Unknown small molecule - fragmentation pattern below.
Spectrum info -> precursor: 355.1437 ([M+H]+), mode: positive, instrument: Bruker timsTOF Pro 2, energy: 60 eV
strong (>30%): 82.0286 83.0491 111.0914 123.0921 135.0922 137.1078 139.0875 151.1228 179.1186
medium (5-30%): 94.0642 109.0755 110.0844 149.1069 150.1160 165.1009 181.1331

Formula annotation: C15H22N4O4S. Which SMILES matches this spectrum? Cc1c(C2OCCC2CNS(=O)(=O)Cc2ccon2)c(C)nn1C.
